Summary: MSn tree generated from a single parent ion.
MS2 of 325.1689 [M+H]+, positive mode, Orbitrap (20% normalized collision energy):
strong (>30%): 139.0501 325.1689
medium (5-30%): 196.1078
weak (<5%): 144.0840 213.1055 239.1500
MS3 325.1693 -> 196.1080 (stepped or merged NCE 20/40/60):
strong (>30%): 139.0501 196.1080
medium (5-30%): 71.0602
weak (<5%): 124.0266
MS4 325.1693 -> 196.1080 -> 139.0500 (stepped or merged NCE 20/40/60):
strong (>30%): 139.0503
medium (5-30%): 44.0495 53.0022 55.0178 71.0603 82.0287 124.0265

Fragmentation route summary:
C15H25N4O2S+ -(C6H11NS)-> C9H14N3O2+ -(C3H7N)-> C6H7N2O2+
1. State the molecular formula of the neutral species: C15H24N4O2S
2. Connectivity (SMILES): COc1nn(C)cc1C(=O)N1CCCN(C2CCSC2)CC1
